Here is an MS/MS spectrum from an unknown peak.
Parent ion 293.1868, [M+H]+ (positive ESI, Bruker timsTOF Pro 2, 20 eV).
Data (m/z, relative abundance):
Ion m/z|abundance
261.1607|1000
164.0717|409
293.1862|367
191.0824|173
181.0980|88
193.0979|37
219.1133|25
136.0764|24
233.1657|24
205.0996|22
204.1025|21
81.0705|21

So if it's [M+H]+, the molecule itself is 293.1868 - 1.0073 = 292.1795 Da.
Candidate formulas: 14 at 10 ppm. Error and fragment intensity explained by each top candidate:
C9H24N8OS +0.5 ppm, 97%
C13H25FN2O4 -1.1 ppm, 58%
C16H24N2O3 +2.8 ppm, 99%
C11H25ClN6O +5.8 ppm, 98%
C10H25N6O2P +6.4 ppm, 59%
We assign C16H24N2O3, which fits the MS/MS peaks best (+2.8 ppm; RDBE = 6).
Observed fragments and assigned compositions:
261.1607 C15H21N2O2+, loss of methanol (CH4O)
193.0979 C10H13N2O2+, loss of C6H12O
191.0824 C10H11N2O2+, loss of C6H14O
181.0980 C9H13N2O2+, loss of C7H12O
164.0717 C9H10NO2+, loss of C7H15NO
Fragmentation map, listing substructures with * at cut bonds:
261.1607 *C(C)(CNC(=O)c1cc(O)nc(C(C)C)c1)C1CC1
193.0979 *CNC(=O)c1cc(O)nc(C(C)C)c1
191.0824 *CNC(=O)c1cc(O)nc(C(C)C)c1
181.0980 *NC(=O)c1cc(O)nc(C(C)C)c1
The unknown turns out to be N-(2-cyclopropyl-2-methoxypropyl)-2-hydroxy-6-(propan-2-yl)pyridine-4-carboxamide; its formula is C16H24N2O3 and its SMILES is COC(C)(CNC(=O)c1cc(O)nc(C(C)C)c1)C1CC1.
Can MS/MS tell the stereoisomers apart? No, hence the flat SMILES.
